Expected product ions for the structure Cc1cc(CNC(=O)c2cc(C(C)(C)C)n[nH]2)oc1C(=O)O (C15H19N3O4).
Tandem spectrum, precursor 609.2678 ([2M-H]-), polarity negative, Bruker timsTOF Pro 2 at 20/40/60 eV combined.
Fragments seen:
304.1304:100[C15H18N3O4-] 260.1410:84[C14H18N3O2-] 123.0929:11[C7H11N2-] 609.2664:9 166.0990:5[C8H12N3O-]
CCS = 249.4
